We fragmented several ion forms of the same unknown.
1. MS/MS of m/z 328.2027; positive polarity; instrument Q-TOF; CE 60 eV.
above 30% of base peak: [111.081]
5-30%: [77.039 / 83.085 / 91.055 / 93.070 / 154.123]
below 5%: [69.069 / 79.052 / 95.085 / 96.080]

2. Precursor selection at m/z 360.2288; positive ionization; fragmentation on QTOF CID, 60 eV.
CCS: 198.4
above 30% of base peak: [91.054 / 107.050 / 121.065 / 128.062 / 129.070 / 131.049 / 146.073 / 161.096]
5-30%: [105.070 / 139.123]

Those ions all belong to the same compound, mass 359.2216 from 328.2027 as [M+H-CH3OH]+; 359.2215 from 360.2288 as [M+H]+.
{"formula": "C20H29N3O3", "fragments": "from the [M+H]+ precursor, 161.096 C11H13O+, 131.049 C9H7O+, 121.065 C8H9O+, 107.050 C7H7O+, 91.054 C7H7+", "smiles": "CNC(=O)C1CCC(NC(=O)N2CCC(c3ccc(OC)cc3)C2)CC1"}
